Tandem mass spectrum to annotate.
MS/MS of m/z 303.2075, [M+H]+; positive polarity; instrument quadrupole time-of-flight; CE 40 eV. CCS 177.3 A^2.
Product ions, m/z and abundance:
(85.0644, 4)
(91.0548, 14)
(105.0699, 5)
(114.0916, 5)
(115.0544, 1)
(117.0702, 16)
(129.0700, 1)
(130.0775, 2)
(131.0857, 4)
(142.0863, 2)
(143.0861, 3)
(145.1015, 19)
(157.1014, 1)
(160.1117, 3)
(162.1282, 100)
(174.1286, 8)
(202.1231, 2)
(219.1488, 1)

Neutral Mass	302.1994
Precursor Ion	C18H27N2O2+
Fragments	162.1282 C11H16N+; 145.1015 C11H13+; 117.0702 C9H9+
Diagnostic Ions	91.0548 = benzyl/tropylium
Formula	C18H26N2O2
Rdbe	7
Groups	amide; benzene ring; pyrrolidine
Smiles	CC(C)(C)C(=O)NCC(=O)N1CCC(Cc2ccccc2)C1
